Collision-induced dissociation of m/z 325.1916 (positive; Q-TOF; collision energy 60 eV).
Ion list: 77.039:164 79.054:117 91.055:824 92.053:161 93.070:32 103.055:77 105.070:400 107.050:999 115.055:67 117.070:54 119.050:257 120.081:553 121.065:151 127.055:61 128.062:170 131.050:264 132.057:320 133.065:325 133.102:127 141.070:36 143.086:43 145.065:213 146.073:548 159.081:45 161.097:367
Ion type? [M+H]+. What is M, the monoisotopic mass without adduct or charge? 324.1838. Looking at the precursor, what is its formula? C20H25N2O2+. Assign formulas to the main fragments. 146.073 C10H10O+; 120.081 C8H10N+; 107.050 C7H7O+; 105.070 C8H9+; 91.055 C7H7+. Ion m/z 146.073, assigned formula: C10H10O+. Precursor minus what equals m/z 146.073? C10H15N2O. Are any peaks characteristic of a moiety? 91.055 = benzyl/tropylium. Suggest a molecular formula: C20H24N2O2. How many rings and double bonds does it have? 10. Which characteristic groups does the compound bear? amide; benzene ring; pyridine. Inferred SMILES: CC1(C)CC(NC(=O)CCCc2ccccn2)c2ccccc2O1.
